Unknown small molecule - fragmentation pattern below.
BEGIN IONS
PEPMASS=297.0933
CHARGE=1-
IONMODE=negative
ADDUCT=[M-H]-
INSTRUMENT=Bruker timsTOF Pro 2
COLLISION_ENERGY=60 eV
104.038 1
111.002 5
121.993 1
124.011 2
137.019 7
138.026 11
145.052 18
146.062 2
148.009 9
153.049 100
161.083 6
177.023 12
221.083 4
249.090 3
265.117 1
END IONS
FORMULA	C14H14N6S
GROUPS	pyridine, pyrimidine
SMILES	CC(C)c1nccc(Sc2nnc(-c3ccncc3)[nH]2)n1
